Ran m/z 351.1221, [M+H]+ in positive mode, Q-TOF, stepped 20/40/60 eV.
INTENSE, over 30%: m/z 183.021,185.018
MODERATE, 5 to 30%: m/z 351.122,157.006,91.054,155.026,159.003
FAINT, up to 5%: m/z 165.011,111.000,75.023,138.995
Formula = C16H19ClN4O3
Smiles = c1(Cl)cc(CN2CC(OC)C(c3c[nH]nn3)C2)cc2c1OCCO2
